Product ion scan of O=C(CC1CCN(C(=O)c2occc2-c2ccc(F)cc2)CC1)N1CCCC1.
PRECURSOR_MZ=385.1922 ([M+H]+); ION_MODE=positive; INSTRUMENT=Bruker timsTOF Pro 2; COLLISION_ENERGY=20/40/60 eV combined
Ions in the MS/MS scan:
strong (>30%): 133.046 [C9H6F+] 189.036 [C11H6FO2+] 223.145 385.193 [C22H26FN2O3+]
medium (5-30%): 72.081 [C4H10N+] 98.060 [C5H8NO+] 161.041 [C10H6FO+] 180.139
weak (<5%): 179.155
Ion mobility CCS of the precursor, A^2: 185.9
